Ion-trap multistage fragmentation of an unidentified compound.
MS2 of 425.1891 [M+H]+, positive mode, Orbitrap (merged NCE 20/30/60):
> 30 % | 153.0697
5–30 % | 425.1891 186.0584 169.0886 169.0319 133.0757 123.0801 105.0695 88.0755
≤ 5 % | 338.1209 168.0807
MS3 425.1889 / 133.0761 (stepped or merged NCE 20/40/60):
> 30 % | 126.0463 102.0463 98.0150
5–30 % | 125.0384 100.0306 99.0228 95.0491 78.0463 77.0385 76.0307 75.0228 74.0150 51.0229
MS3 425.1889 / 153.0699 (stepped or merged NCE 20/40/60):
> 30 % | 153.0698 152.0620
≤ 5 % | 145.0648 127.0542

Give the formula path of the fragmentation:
C24H29N2O3S+, minus C12H20N2O3S gives C12H9+
FORMULA	C24H28N2O3S
SMILES	Cc1ccc(S(=O)(=O)NCC(c2cccc3ccccc23)N2CCOCC2)cc1C
